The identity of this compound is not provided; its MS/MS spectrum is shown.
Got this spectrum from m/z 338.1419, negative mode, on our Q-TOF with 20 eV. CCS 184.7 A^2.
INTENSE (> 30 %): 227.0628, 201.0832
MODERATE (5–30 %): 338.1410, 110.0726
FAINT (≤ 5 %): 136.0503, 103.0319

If [M-H]- is correct, the neutral compound is 338.1419 + 1.0073 = 339.1492 Da.
Mass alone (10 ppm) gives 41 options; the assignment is C18H18FN5O, error -1.1 ppm, RDBE 12.
My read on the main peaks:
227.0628 C13H8FN2O-, loss of C5H9N3
201.0832 C12H10FN2-, loss of C6H7N3O
110.0726 C5H8N3-, loss of C13H9FN2O
Likely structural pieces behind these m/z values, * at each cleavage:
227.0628 *C(=O)NC(c1cccc(F)c1)c1ccccn1
201.0832 *NC(c1cccc(F)c1)c1ccccn1
110.0726 *Nc1cn(C)nc1C
These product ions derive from Cc1nn(C)cc1NC(=O)NC(c1cccc(F)c1)c1ccccn1, molecular formula C18H18FN5O.
